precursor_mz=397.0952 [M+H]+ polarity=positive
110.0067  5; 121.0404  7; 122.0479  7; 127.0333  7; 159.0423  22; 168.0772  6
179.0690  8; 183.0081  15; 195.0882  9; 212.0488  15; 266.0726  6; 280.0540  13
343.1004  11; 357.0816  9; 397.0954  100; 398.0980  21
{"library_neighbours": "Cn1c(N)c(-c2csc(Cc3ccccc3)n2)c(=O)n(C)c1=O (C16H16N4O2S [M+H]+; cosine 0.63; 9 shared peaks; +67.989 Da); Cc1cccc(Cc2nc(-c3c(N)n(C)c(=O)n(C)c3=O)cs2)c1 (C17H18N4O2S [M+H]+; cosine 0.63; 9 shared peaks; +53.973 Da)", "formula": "C17H15F3N4O2S", "fragments": "357.0816 C17H14FN4O2S+; 280.0540 C15H10N3OS+; 159.0423 C8H6F3+; 122.0479 C6H6N2O+", "smiles": "Cn1c(N)c(-c2csc(Cc3cccc(C(F)(F)F)c3)n2)c(=O)n(C)c1=O", "instrument": "Bruker timsTOF Pro 2", "collision_energy": "stepped 20/40/60 eV", "ccs": "187.2"}
